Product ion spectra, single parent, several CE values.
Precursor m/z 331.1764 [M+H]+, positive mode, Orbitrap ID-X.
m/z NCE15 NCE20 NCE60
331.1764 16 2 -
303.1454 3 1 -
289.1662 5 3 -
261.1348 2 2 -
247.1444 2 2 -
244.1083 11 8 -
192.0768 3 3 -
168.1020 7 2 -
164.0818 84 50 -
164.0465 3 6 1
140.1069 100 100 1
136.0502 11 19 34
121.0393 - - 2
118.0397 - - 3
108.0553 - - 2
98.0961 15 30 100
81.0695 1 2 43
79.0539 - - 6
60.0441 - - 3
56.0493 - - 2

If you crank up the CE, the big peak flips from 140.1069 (C8H14NO+) to 98.0961 (C6H12N+).
{"fragments": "244.1083 C13H14N3O2+; 164.0818 C8H10N3O+; 140.1069 C8H14NO+; 136.0502 C6H6N3O+; 98.0961 C6H12N+; 81.0695 C6H9+", "formula": "C17H22N4O3", "smiles": "C(C)Oc1ncccc1-c1noc(C(NC(C)=O)C2CCCC2)n1"}
